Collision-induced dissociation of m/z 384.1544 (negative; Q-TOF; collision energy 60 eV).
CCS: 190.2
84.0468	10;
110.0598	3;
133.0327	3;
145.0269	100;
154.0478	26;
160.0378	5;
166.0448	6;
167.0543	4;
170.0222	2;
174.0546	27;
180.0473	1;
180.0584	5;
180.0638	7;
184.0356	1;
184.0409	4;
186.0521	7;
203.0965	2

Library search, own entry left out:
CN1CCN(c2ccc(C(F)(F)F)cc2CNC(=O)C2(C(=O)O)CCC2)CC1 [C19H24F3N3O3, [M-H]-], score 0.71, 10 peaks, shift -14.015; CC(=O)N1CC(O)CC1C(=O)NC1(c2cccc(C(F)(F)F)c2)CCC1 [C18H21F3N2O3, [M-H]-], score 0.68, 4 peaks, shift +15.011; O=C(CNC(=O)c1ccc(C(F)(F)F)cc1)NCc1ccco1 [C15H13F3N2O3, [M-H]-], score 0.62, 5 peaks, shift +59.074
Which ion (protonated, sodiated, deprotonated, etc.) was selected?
[M-H]-
Formulas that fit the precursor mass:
C13H28N3O8P (+0.7 ppm), C18H22F3N3O3 (+0.9 ppm), C15H26ClF6NO (+2.5 ppm), C16H21F6N3O (+7.3 ppm), C17H24FN3O6 (-8.4 ppm); 86 CHNOPSFCl formulas within 10 ppm
Give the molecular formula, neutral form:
C18H22F3N3O3
Which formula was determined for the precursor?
C18H21F3N3O3-
Give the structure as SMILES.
CN1CCN(c2ccc(C(F)(F)F)cc2CNC(=O)C2(C(=O)O)CC2)CC1
